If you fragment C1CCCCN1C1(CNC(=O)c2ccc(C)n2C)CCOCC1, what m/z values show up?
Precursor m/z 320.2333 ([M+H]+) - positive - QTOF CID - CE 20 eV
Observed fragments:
86.0978 / 84 = C5H12N+
122.0608 / 229 = C7H8NO+
225.1603 / 68 = C12H21N2O2+
235.1447 / 708 = C13H19N2O2+
320.2336 / 1000 = C18H30N3O2+
Ion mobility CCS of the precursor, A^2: 178.3
